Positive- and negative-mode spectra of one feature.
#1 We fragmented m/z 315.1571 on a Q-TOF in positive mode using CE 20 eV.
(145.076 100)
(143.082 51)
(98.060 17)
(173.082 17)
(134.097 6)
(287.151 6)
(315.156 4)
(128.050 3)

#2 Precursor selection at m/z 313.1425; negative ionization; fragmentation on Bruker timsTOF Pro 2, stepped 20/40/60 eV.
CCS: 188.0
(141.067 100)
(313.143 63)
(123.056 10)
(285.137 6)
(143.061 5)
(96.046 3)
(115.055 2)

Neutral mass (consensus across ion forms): 314.1498 from 315.1571 as [M+H]+; 314.1498 from 313.1425 as [M-H]-
FORMULA	C15H18N6O2
FRAGMENTS	from the [M+H]+ precursor, 173.082 C9H9N4+; 145.076 C9H9N2+; 143.082 C6H11N2O2+; 134.097 C9H12N+; 98.060 C5H8NO+
SMILES	CC(NC(=O)C1CCCC(=O)N1)c1ccc(-c2nn[nH]n2)cc1
